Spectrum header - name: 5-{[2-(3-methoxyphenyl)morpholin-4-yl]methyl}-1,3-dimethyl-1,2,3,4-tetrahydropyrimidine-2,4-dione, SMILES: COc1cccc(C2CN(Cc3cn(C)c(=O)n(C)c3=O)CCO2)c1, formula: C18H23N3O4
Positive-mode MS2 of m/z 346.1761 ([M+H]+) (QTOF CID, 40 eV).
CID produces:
# intense, 30-100%
96.045 / 153.067
# moderate, 5-30%
105.068 / 273.125
